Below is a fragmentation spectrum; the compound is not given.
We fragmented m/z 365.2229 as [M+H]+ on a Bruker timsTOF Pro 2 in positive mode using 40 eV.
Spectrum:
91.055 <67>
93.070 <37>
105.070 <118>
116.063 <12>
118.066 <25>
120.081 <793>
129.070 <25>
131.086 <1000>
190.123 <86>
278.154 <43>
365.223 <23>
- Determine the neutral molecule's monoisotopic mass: 364.2151
- Give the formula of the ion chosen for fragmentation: C23H29N2O2+
- Major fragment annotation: 131.086 C10H11+, 120.081 C8H10N+, 105.070 C8H9+
- What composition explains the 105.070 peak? C8H9+
- Which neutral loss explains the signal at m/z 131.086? C13H18N2O2
- Any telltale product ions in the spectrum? 91.055 = benzyl/tropylium
- What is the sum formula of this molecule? C23H28N2O2
- IHD? 11
- Substructures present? amide, tertiary amine, benzene ring, morpholine
- Any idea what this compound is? N-({2-[(morpholin-4-yl)methyl]phenyl}methyl)-1,2,3,4-tetrahydronaphthalene-1-carboxamide
- Report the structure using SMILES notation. O=C(NCc1ccccc1CN1CCOCC1)C1CCCc2ccccc21
